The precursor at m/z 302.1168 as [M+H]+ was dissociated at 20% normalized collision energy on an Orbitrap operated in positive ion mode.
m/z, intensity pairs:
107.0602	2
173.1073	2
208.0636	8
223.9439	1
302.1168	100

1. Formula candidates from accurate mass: C15H16ClN5 (+0.3 ppm), C15H15F4NO (+1.8 ppm), C13H12FN7O (+2.6 ppm), C11H17FN5O2P (-2.9 ppm), C13H20FN3S2 (+4.2 ppm); 20 CHNOPSFCl formulas within 5 ppm
2. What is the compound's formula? C15H16ClN5
3. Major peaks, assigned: 208.0636 C10H11ClN3+
4. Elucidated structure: Clc1cnc(N2CCC3CN(c4ccccn4)CC32)nc1
